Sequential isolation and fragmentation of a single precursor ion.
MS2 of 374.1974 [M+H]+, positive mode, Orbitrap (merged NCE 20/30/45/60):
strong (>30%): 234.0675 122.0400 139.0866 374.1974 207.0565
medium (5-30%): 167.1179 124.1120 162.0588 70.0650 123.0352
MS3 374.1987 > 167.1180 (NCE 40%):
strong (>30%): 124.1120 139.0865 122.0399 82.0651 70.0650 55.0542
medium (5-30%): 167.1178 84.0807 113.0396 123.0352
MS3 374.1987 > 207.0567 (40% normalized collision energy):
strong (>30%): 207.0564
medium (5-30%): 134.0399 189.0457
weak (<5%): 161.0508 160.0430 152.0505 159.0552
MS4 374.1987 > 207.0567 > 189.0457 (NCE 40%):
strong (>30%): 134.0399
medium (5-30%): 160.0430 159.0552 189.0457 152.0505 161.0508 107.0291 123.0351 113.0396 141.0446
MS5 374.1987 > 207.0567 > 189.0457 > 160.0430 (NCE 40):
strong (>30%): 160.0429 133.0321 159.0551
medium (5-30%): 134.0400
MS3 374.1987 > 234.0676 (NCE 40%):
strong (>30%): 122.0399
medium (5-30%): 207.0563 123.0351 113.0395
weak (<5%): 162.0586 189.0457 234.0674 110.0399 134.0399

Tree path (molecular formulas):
C19H25FN5O2+ -(C10H10FN3O)-> C9H15N2O+
C19H25FN5O2+ -(C8H16N2)-> C11H9FN3O2+
Suggest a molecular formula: C19H24FN5O2. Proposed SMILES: NC(=O)C1CC(C(=O)N2CCC(N3CCCC3)C2)=NN1c1ccc(F)cc1.
